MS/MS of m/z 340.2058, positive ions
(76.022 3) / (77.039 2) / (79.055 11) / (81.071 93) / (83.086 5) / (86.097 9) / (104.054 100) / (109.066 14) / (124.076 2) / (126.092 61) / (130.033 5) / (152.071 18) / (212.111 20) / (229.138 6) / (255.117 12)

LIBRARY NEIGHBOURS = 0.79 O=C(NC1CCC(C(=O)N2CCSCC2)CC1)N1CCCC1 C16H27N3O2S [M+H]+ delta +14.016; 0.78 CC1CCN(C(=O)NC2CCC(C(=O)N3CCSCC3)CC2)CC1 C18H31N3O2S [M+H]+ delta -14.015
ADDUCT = [M+H]+
FORMULA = C17H29N3O2S
FRAGMENTS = 255.117 C12H19N2O2S+, 212.111 C11H18NOS+, 152.071 C8H10NO2+, 126.092 C7H12NO+, 109.066 C7H9O+, 104.054 C4H10NS+, 81.071 C6H9+, 79.055 C6H7+
SMILES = O=C(NC1CCCC1)NC1CCC(C(=O)N2CCSCC2)CC1
INSTRUMENT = Bruker timsTOF Pro 2
COLLISION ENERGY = 40 eV
CCS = 187.1
